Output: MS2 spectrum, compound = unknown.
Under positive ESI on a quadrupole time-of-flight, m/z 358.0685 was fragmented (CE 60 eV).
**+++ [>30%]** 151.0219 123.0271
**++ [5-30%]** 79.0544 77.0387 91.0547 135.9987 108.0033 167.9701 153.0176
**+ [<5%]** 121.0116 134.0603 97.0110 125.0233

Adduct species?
[M+H]+
What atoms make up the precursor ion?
C17H16N3O2S2+
Major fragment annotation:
151.0219 C8H7OS+, 123.0271 C7H7S+, 108.0033 C6H4S+, 91.0547 C7H7+, 79.0544 C6H7+, 77.0387 C6H5+
Annotate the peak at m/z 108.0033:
C6H4S+
Neutral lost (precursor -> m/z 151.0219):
C9H9N3OS
Identify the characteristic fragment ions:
77.0387 = phenyl
Give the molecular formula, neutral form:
C17H15N3O2S2
Structural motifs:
amide, methoxy, thioether, benzene ring
What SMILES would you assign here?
C(=O)(Nc1nc(-c2cccc(OC)c2)ns1)c1ccccc1SC
Putative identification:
N-[3-(3-methoxyphenyl)-1,2,4-thiadiazol-5-yl]-2-(methylsulfanyl)benzamide
